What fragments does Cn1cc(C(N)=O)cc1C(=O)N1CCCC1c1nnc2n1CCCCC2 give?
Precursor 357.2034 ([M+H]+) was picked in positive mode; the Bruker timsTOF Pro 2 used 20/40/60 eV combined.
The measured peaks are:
tall (>30%): [214.1365 357.2031 151.0514 93.0449]
medium (5-30%): [256.1434 85.0373 329.1131]
short (<5%): [181.0648 244.0515]
